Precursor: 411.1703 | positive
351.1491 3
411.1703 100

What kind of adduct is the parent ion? [M+H]+. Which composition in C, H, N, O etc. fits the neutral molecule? C26H22N2O3. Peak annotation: 351.1491 C24H19N2O+. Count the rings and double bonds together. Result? 17. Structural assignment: COC(=O)C(Cc1ccccc1)NC(=O)c1cc(-c2ccccc2)nc2ccccc12. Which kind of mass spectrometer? Orbitrap ID-X. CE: NCE 20.
